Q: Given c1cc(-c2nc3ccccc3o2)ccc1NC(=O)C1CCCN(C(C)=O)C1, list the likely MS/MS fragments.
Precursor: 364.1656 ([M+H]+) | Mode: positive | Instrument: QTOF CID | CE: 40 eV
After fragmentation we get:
mass/charge RelativeIntensity Annotation
84.081 0.421 C5H10N+
112.076 1.000 C6H10NO+
126.092 0.210 C7H12NO+
154.086 0.032 C8H12NO2+
211.087 0.222 C13H11N2O+
304.145 0.104 C19H18N3O+
Collision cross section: 193.0
